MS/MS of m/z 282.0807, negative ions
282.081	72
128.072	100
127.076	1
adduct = [M-H]-
neutral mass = 283.0878
formula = C13H17NO4S
fragments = 128.072 C6H10NO2-
groups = carboxylic acid; amide; thiophene
smiles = O=C(O)CC(NC(=O)C1CCCCO1)c1cccs1
name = 3-[(oxan-2-yl)formamido]-3-(thiophen-2-yl)propanoic acid
instrument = Bruker timsTOF Pro 2
collision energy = 20 eV
ccs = 168.1
